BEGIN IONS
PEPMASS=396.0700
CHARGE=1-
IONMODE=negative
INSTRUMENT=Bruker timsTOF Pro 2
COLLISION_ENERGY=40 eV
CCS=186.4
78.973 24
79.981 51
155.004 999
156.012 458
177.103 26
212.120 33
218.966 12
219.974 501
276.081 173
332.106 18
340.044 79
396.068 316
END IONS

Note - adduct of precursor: [M-H]-
Which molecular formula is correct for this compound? C16H19N3O5S2
Structural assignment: CCC(=O)Nc1cccc(NS(=O)(=O)c2cccc(S(N)(=O)=O)c2)c1C
